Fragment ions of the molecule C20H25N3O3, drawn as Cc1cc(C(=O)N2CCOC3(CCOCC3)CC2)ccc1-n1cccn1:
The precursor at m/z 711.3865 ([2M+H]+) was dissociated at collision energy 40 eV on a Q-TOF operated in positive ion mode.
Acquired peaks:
<mass>356.196 258.123 185.071 246.125 246.130 258.130</mass>
<rel_int>100 53 35 12 12 8</rel_int>
<annotation>"C20H26N3O3+" "C14H16N3O2+" "C11H9N2O+" "C13H16N3O2+" "" ""</annotation>
